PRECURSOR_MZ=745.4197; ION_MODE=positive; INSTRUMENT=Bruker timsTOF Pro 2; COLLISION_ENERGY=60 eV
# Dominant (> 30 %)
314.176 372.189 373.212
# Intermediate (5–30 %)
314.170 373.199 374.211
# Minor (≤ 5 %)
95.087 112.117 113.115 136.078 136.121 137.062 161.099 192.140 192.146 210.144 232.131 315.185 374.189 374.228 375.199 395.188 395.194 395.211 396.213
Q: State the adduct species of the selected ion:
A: [2M+H]+
Q: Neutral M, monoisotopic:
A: 372.2049
Q: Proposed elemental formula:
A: C21H28N2O4
Q: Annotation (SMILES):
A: O(C)c1cc(NC(=O)C23CC4CC(CC(NC(C)=O)(C4)C2)C3)cc(OC)c1
